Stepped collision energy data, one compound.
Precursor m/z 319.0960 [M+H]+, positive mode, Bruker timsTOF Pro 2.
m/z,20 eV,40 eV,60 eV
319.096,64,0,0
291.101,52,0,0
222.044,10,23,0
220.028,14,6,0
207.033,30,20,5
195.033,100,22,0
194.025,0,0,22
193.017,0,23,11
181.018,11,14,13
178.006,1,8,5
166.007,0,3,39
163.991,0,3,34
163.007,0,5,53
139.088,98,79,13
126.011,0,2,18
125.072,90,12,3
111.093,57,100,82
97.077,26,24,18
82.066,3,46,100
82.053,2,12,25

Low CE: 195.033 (C9H8ClN2O+) most intense. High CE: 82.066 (C5H8N+) most intense.
- Product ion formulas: 291.101 C14H16ClN4O+; 222.044 C10H9ClN3O+; 220.028 C10H7ClN3O+; 207.033 C10H8ClN2O+; 195.033 C9H8ClN2O+; 193.017 C9H6ClN2O+; 181.018 C8H6ClN2O+; 163.991 C8H3ClNO+
- Identify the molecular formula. C15H15ClN4O2
- What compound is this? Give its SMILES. O=C1CN(Cc2nc3ccc(Cl)cc3c(=O)[nH]2)CC2(CC2)N1
